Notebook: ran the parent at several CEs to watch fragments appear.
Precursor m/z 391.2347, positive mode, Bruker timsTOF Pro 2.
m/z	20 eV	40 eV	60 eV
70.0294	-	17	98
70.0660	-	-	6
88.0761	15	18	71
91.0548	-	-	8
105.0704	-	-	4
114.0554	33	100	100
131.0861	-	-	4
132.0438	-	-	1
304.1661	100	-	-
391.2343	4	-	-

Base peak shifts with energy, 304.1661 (C16H22N3O3+) first, then 114.0554 (C5H8NO2+) at the top of the ramp.
1. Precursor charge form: [M+H]+
2. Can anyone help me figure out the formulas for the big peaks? 304.1661 C16H22N3O3+, 114.0554 C5H8NO2+, 88.0761 C4H10NO+, 70.0294 C3H4NO+
3. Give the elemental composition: C20H30N4O4
4. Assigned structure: CC(c1ccccc1)C(CNC(=O)N1CCOCC1)NC(=O)N1CCOCC1
5. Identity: N-{1-[(morpholine-4-carbonyl)amino]-3-phenylbutan-2-yl}morpholine-4-carboxamide
